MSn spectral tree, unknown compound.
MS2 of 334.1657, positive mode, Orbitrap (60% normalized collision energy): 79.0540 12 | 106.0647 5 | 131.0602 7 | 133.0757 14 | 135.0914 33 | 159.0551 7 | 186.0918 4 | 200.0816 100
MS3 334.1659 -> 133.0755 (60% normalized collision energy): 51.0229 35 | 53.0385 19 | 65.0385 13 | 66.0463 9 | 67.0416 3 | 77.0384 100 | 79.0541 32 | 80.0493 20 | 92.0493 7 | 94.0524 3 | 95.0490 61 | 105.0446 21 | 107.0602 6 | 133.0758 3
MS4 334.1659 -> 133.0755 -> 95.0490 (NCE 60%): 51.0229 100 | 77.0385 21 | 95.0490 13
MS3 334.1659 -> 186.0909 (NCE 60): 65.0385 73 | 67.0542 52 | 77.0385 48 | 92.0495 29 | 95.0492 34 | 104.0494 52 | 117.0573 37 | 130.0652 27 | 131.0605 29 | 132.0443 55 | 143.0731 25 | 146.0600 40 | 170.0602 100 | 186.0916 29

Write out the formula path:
C19H20N5O+ -(C11H11N3O)-> C8H9N2+
Q: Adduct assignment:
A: [M+H]+
Q: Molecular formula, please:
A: C19H19N5O
Q: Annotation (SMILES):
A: Cc1cc(NC(=O)c2ncnc3c2CCCC3)n(-c2ccccc2)n1
